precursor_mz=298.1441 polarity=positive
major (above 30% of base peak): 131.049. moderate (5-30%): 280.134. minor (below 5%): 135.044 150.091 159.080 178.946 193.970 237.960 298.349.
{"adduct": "[M+H]+", "formula": "C18H19NO3", "smiles": "COc1ccc(C(O)CNC(=O)C=Cc2ccccc2)cc1", "name": "(-)-aegeline", "main_genus": "Aegle", "instrument": "Orbitrap ID-X", "collision_energy": "20% (normalized)"}
